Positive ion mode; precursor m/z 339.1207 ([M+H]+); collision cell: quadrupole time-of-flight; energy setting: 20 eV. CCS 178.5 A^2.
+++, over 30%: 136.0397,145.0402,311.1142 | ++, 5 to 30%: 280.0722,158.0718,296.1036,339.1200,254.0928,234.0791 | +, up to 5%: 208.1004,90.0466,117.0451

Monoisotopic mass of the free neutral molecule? 338.1127
What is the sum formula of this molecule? C16H14N6O3
How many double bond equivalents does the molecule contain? 13
What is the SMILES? CN(Cc1cccc([N+](=O)[O-])c1)C(=O)c1cccc(-n2cnnn2)c1
